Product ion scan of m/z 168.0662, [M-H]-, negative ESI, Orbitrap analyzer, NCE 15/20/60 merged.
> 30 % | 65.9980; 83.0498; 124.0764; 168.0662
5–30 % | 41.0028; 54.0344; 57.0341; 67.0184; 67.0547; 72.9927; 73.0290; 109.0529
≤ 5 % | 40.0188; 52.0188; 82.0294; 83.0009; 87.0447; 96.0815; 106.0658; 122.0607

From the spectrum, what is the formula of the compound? C8H11NO3. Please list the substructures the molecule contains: carboxylic acid. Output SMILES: Cc1noc(C(C)C)c1C(=O)O.
